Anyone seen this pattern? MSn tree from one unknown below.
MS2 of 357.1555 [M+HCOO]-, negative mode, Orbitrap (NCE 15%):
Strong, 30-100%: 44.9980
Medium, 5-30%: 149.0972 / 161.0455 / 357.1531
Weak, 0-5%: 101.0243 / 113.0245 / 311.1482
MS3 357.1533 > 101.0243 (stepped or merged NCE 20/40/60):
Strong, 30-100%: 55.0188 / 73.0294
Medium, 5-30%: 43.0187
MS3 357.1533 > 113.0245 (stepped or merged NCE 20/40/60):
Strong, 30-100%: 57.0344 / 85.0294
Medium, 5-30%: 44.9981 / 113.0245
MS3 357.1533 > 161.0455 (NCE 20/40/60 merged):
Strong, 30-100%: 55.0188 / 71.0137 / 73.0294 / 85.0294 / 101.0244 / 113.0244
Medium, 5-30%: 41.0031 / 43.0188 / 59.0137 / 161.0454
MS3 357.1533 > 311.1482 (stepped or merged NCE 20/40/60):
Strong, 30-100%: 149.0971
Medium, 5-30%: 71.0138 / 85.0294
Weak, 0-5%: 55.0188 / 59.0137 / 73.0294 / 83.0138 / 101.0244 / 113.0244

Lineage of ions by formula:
C17H25O8- -(C13H20O5)-> C4H5O3-
C17H25O8- -(C12H20O5)-> C5H5O3-
C17H25O8- -(C11H16O3)-> C6H9O5-
C17H25O8- -(CH2O2)-> C16H23O6-
FORMULA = C16H24O6
NP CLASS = Terpenoids / Monoterpenoids / Menthane monoterpenoids
NAME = Thymol beta-D-glucopyranoside
SMILES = Cc1ccc(C(C)C)c(OC2OC(CO)C(O)C(O)C2O)c1
